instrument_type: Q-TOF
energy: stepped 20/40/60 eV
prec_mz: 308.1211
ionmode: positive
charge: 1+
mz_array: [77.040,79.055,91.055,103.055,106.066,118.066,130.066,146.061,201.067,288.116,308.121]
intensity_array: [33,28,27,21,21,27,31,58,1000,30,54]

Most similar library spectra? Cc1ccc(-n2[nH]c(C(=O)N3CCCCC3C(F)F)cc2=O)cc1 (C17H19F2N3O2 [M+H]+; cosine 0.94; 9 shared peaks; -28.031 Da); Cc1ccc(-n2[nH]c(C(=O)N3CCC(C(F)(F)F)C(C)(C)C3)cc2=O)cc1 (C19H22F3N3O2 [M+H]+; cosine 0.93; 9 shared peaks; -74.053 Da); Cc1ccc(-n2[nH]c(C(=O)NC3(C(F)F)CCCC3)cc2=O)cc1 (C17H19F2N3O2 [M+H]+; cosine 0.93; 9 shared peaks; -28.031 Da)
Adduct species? [M+H]+
Exact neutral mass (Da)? 307.1132
Candidate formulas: C10H18F5N3S (-1.1 ppm), C15H15F2N3O2 (+1.9 ppm), C12H19ClF5N (+3.9 ppm), C9H18ClN7O3 (-7.0 ppm), C8H20F3N5S2 (+8.5 ppm); 39 CHNOPSFCl formulas within 10 ppm
Composition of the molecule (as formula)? C15H15F2N3O2
Give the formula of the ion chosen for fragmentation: C15H16F2N3O2+
Top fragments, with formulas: 288.116 C15H15FN3O2+; 201.067 C11H9N2O2+
What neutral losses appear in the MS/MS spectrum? FH (hydrogen fluoride) to 288.116
Which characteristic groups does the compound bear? amide; benzene ring; pyrazole
Proposed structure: Cc1ccc(-n2[nH]c(C(=O)NC3CC3C(F)F)cc2=O)cc1
